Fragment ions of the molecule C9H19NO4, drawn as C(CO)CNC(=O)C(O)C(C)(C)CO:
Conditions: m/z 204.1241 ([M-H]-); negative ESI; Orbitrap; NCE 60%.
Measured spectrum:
Tall [30-100%]: m/z 41.998	43.019	44.014	55.019	71.050	72.045
Medium [5-30%]: m/z 44.998	74.061
